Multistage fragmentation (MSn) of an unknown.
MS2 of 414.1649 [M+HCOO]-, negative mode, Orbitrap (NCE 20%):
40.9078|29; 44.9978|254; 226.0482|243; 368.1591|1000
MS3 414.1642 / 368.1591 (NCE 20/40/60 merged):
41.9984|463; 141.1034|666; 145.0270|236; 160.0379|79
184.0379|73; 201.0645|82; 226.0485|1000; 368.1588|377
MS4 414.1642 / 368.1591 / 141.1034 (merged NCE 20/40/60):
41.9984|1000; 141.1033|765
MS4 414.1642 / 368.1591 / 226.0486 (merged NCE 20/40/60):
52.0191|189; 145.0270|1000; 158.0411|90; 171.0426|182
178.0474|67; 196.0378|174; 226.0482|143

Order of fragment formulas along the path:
C19H23F3N3O4-, minus CH2O2 gives C18H21F3N3O2-, minus C11H8F3NO gives C7H13N2O-
C19H23F3N3O4-, minus CH2O2 gives C18H21F3N3O2-, minus C7H14N2O gives C11H7F3NO-
- What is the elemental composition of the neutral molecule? C18H22F3N3O2
- Elucidated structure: O=C(CCC1CCNC1)NC1CC(=O)N(c2cccc(C(F)(F)F)c2)C1
